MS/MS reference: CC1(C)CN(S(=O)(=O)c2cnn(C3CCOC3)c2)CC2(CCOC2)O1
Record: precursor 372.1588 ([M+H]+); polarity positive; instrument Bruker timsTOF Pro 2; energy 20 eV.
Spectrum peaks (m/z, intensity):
84.0814;6 = C5H10N+
170.1182;14 = C9H16NO2+
171.1261;100 = C9H17NO2+
185.0385;17
201.0338;16
220.1445;8
284.1073;71 = C12H18N3O3S+
286.1228;55 = C12H20N3O3S+
302.1177;16 = C12H20N3O4S+
308.1973;12
354.1493;24 = C16H24N3O4S+
372.1596;63 = C16H26N3O5S+
Ion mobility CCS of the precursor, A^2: 186.0
